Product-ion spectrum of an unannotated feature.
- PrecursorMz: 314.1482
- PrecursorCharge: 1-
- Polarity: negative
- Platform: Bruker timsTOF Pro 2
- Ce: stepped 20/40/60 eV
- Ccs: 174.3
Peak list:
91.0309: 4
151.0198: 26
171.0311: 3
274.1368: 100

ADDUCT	[M-H]-
FORMULA	C15H20F3N3O
SMILES	O=C(NCC1(C2CCC2)CCC1)c1ccnn1CC(F)(F)F
